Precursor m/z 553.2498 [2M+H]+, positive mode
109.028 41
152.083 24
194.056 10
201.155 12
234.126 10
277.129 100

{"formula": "C13H16N4O3", "fragments": "277.129 C13H17N4O3+; 152.083 C7H10N3O+; 109.028 C6H5O2+", "rdbe": "8", "smiles": "o1c(N)nnc1C1CCCN(C(=O)c2cocc2C)C1", "instrument": "Bruker timsTOF Pro 2", "collision_energy": "20/40/60 eV combined", "ccs": "224.5"}
